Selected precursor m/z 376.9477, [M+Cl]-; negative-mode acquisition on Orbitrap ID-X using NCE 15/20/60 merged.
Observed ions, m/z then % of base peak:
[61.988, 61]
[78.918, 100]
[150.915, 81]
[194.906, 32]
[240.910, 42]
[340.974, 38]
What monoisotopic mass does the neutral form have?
341.9786
Neutral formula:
C11H11BrN4O2S
Which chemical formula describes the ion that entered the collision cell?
C11H11BrClN4O2S-
Resolved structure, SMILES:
Cc1nnc(N2CC(NC(=O)c3ccc(Br)o3)C2)s1
Assigned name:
5-Bromo-N-[1-(5-methyl-1,3,4-thiadiazol-2-yl)azetidin-3-yl]furan-2-carboxamide
